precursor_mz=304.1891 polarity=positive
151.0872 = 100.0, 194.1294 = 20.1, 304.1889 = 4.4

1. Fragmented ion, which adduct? [M+H]+
2. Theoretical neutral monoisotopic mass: 303.1808
3. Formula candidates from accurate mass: C11H22FN7O2 (-0.3 ppm), C14H21N7O (+3.5 ppm), C16H27F2NS (-4.6 ppm), C15H26FNO4 (-9.1 ppm); 15 CHNOPSFCl formulas within 10 ppm
4. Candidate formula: C14H21N7O
5. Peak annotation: 194.1294 C10H16N3O+; 151.0872 C8H11N2O+
6. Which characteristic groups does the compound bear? amide, pyrazole
7. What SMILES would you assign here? C(C)(C)c1cc(C(=O)NC(C)c2nnnn2C2CC2)nn1C
8. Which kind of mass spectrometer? Bruker timsTOF Pro 2
9. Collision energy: 20 eV
